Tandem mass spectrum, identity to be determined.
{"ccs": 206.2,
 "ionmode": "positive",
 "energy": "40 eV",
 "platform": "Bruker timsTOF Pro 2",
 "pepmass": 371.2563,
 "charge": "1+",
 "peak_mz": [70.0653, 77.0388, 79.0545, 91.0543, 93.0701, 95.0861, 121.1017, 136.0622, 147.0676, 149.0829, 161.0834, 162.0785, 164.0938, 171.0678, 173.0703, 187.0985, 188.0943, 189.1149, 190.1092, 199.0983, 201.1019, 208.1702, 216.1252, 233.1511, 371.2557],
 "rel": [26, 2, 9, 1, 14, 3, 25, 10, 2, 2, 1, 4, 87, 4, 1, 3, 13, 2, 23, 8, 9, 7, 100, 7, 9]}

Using [M+H]+, the arithmetic 371.2563 - 1.0073 gives 370.2490 Da for M.
10 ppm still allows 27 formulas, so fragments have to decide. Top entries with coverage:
C17H31FN6O2 -0.6 ppm, 87%
C18H35N4O2P -2.0 ppm, 94%
C20H30N6O +2.5 ppm, 100%
C19H35ClN4O -2.5 ppm, 94%
Since C20H30N6O explains more fragment intensity than any rival, it was chosen (+2.5 ppm, RDBE 9).
Key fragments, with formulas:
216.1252 C11H14N5+, loss of C9H17NO
190.1092 C9H12N5+, loss of C11H19NO
188.0943 C9H10N5+, loss of C11H21NO
164.0938 C7H10N5+, loss of C13H21NO
136.0622 C5H6N5+, loss of C15H25NO; protonated adenine
121.1017 C9H13+, loss of C11H18N6O
93.0701 C7H9+, loss of C13H22N6O
79.0545 C6H7+, loss of C14H24N6O
70.0653 C4H8N+, loss of C16H23N5O
For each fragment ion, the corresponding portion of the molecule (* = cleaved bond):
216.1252 *C1CC(Nc2ncnc3c2ncn3CC)C1
164.0938 *Nc1ncnc2c1ncn2CC
136.0622 *Nc1ncnc2c1ncn2*
Answer: 4-cyclopentyl-N-[(1r,3r)-3-[(9-ethyl-9H-purin-6-yl)amino]cyclobutyl]butanamide; C20H30N6O; CCn1cnc2c(NC3CC(NC(=O)CCCC4CCCC4)C3)ncnc21
